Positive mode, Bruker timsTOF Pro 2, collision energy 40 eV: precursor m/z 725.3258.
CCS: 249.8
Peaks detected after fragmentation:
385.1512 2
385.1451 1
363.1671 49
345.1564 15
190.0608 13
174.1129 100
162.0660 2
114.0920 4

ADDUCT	[2M+H]+
FORMULA	C17H22N4O5
PRECURSOR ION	C34H45N8O10+
FRAGMENTS	345.1564 C17H21N4O4+; 190.0608 C9H8N3O2+; 174.1129 C8H16NO3+; 114.0920 C6H12NO+
SMILES	Cc1[nH]c2ccnn2c(=O)c1CC(=O)N(CCC(=O)O)CC1CCCO1
NAME	3-(2-{5-methyl-7-oxo-4H,7H-pyrazolo[1,5-a]pyrimidin-6-yl}-N-[(oxolan-2-yl)methyl]acetamido)propanoic acid
